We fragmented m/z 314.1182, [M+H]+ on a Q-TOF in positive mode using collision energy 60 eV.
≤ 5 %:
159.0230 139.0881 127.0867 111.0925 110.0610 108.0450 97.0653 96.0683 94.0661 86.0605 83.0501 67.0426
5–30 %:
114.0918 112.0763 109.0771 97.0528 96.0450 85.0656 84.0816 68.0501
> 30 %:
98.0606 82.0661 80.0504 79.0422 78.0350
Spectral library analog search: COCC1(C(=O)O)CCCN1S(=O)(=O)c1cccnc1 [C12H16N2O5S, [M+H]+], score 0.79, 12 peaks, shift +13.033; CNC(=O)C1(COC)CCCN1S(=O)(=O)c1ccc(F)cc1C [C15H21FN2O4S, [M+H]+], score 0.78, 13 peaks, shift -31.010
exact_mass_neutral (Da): 313.1096
Candidate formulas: C10H17F6NO3 (-1.1 ppm), C13H19N3O4S (+4.1 ppm), C8H20ClN7O2S (+6.9 ppm); 46 CHNOPSFCl formulas within 10 ppm
Give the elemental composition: C13H19N3O4S
MS2 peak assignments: 82.0661 C5H8N+; 80.0504 C5H6N+; 78.0350 C5H4N+
Give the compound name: 2-(methoxymethyl)-N-methyl-1-(pyridine-3-sulfonyl)pyrrolidine-2-carboxamide
What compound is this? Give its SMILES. CNC(=O)C1(COC)CCCN1S(=O)(=O)c1cccnc1
